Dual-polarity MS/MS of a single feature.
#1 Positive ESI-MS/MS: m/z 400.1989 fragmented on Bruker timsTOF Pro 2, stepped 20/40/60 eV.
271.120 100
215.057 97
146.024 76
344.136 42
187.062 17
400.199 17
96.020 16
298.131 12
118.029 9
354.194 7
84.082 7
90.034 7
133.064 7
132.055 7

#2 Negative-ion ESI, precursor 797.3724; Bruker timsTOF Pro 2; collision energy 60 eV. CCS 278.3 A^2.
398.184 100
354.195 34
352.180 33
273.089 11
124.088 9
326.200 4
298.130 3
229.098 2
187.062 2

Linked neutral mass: 399.1916 from 400.1989 as [M+H]+; 399.1898 from 797.3724 as [2M-H]-
FORMULA: C20H25N5O4
FRAGMENTS: from the [2M-H]- precursor, 398.184 C20H24N5O4-, 354.195 C19H24N5O2-, 352.180 C19H22N5O2-, 273.089 C14H13N2O4-, 124.088 C6H10N3-
NAME: 1-[3-(1-tert-butyl-1H-1,2,4-triazole-3-amido)benzoyl]piperidine-2-carboxylic acid
SMILES: OC(=O)C1CCCCN1C(=O)c1cccc(NC(=O)c2ncn(C(C)(C)C)n2)c1
